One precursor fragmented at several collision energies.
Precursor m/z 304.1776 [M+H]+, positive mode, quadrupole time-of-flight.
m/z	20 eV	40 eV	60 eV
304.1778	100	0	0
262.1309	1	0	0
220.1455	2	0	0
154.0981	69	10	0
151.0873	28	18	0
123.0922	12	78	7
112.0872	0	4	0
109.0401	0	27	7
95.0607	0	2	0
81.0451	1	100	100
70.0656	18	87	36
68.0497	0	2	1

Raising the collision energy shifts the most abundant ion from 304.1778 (C15H22N5O2+) to 81.0451 (C4H5N2+).
fragments: 154.0981 C7H12N3O+, 151.0873 C8H11N2O+, 123.0922 C7H11N2+, 109.0401 C5H5N2O+, 81.0451 C4H5N2+, 70.0656 C4H8N+
formula: C15H21N5O2
smiles: C1CC(c2noc(C)n2)N(C(=O)Cc2ccn(C(C)C)n2)C1
